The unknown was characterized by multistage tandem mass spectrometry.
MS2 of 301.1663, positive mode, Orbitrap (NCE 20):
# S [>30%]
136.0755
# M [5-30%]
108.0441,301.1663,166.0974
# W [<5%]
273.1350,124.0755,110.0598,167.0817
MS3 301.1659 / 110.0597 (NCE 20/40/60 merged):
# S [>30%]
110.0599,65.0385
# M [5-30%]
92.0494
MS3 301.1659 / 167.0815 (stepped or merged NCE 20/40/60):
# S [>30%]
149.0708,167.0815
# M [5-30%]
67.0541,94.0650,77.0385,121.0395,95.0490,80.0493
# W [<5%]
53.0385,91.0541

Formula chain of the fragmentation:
C16H21N4O2+, minus C10H13N3O gives C6H8NO+
C16H21N4O2+, minus C8H10N2 gives C8H11N2O2+
1. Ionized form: [M+H]+
2. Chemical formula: C16H20N4O2
3. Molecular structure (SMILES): CCOc1ncccc1CNC(=O)c1n[nH]c2c1CCCC2
4. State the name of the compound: N-[(2-ETHOXYPYRIDIN-3-YL)METHYL]-4,5,6,7-TETRAHYDRO-1H-INDAZOLE-3-CARBOXAMIDE
